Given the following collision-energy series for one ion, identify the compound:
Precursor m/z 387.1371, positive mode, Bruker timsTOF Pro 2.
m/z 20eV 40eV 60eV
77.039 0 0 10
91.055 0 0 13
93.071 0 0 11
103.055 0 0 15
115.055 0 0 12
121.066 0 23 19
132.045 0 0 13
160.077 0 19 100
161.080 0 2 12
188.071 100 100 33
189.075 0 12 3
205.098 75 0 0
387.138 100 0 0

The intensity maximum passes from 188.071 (C11H10NO2+) at low energy to 160.077 (C10H10NO+) at high energy.
So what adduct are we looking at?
[M+H]+
Fragment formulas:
205.098 C11H13N2O2+; 188.071 C11H10NO2+; 160.077 C10H10NO+; 132.045 C8H6NO+; 115.055 C9H7+; 103.055 C8H7+; 91.055 C7H7+; 77.039 C6H5+
Assigned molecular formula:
C20H22N2O4S
Propose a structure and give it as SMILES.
CC(NC(=O)c1cccc(N2CCCC2=O)c1)c1ccc(S(C)(=O)=O)cc1
